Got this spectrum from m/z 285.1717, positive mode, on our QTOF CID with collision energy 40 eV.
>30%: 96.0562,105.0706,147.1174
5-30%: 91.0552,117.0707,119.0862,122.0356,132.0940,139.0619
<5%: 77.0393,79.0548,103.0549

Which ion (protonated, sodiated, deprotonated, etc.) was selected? [M+H]+. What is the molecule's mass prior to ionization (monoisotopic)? 284.1637. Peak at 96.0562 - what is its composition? C4H6N3+. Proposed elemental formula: C16H20N4O. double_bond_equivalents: 9. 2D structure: CC(C)c1ccc(C(C)NC(=O)Nc2cccnn2)cc1.
